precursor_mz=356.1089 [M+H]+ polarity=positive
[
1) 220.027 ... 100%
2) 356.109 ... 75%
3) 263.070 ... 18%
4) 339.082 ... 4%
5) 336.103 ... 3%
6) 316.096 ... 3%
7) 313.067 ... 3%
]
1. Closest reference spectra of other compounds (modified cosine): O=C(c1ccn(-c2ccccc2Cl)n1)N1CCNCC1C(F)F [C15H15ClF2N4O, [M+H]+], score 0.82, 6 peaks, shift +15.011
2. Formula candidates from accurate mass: C15H16ClF2N5O (+1.3 ppm), C15H24ClF2NS2 (+2.7 ppm), C16H11F2N7O (+6.5 ppm), C13H18ClN7OS (+9.6 ppm); 91 CHNOPSFCl formulas within 10 ppm
3. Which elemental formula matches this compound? C15H16ClF2N5O
4. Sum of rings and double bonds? 9
5. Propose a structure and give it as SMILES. C1(C(F)F)CNCCN1C(=O)c1nn(-c2cccc(Cl)c2)nc1C
6. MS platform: Bruker timsTOF Pro 2
7. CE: 20 eV
8. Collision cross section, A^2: 189.0
